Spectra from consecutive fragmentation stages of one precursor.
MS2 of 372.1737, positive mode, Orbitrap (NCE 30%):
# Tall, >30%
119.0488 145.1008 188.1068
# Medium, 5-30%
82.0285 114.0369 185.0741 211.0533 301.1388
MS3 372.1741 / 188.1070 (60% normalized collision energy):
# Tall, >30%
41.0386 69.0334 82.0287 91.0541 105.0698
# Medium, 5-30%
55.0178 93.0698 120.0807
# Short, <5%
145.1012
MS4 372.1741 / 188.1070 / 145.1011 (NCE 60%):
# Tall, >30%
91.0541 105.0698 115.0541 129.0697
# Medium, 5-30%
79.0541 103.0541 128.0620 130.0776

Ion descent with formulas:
C20H26N3O2S+, minus C8H12N2OS gives C12H14NO+, minus CHNO gives C11H13+
Adduct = [M+H]+
Formula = C20H25N3O2S
Smiles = CCNC(=O)c1cc(NC(=O)N2CCCC2c2cccc(C)c2)c(C)s1
